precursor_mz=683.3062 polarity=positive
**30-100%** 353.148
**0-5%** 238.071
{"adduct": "[2M+Na]+", "formula": "C18H22N2O4", "precursor_ion": "C36H44N4NaO8+", "fragments": "353.148 C18H22N2NaO4+", "instrument": "Bruker timsTOF Pro 2", "collision_energy": "20/40/60 eV combined", "ccs": "249.0"}
